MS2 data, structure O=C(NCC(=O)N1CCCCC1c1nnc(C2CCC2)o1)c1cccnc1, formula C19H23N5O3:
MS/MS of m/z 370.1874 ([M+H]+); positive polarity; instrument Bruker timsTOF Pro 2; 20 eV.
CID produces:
84.081	999 = C5H10N+
125.071	52 = C6H9N2O+
135.055	40 = C7H7N2O+
163.051	88 = C8H7N2O2+
208.145	214 = C11H18N3O+
370.188	132 = C19H24N5O3+
Ion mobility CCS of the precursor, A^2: 190.0
